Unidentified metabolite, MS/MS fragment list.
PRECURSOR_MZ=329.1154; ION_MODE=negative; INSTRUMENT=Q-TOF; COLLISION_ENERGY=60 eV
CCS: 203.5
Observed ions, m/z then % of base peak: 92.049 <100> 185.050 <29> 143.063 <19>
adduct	[M-H]-
formula	C18H14N6O
smiles	c1ccccc1-n1ccc(C(=O)Nc2cccc(-c3nnc[nH]3)c2)n1
